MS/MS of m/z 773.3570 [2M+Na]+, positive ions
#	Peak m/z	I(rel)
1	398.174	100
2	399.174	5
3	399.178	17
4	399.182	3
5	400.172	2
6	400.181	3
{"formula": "C24H25NO3", "fragments": "398.174 C24H25NNaO3+", "instrument": "Bruker timsTOF Pro 2", "collision_energy": "40 eV", "ccs": "267.6"}
